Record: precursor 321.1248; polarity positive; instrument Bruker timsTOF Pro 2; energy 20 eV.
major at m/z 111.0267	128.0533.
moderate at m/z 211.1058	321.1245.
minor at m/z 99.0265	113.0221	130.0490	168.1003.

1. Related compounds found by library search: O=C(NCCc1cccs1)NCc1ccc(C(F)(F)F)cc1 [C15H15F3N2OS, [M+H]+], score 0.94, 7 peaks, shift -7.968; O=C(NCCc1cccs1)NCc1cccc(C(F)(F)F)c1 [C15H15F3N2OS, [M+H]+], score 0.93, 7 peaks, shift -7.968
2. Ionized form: [M+H]+
3. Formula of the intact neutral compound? C14H19F3N2OS
4. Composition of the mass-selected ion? C14H20F3N2OS+
5. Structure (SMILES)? O=C(NCCc1cccs1)NC1CCC(C(F)(F)F)CC1
6. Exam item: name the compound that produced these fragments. 3-[2-(thiophen-2-yl)ethyl]-1-[4-(trifluoromethyl)cyclohexyl]urea
